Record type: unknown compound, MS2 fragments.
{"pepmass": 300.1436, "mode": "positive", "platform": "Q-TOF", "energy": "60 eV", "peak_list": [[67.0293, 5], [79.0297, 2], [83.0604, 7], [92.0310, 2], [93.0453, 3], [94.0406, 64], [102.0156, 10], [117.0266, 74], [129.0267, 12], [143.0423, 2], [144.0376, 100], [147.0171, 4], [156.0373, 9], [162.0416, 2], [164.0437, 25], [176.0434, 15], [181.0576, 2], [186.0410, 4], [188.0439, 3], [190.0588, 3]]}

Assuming [M+H]+, subtracting the adduct gives 300.1436 - 1.0073 = 299.1363 Da for the neutral.
23 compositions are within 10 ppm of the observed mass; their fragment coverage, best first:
C13H16F3N5 +1.8 ppm, 92%
C10H17F4N5O -2.0 ppm, 35%
C10H20F3N5S -9.5 ppm, 33%
Note: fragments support C13H16F3N5 best. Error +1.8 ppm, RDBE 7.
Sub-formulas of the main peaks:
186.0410 C8H5F3N2+, loss of C5H12N3
176.0434 C6H5F3N3+, loss of C7H12N2
164.0437 C5H5F3N3+, loss of C8H12N2
156.0373 C6H4F2N3+, loss of C7H13FN2
144.0376 C5H4F2N3+, loss of C8H13FN2
129.0267 C5H3F2N2+, loss of C8H14FN3
94.0406 C4H4N3+, loss of C9H13F3N2
83.0604 C4H7N2+, loss of C9H10F3N3
67.0293 C3H3N2+, loss of C10H14F3N3
Answer: C13H16F3N5, Cc1cnn(C(C)C(C)Nc2nccc(C(F)(F)F)n2)c1
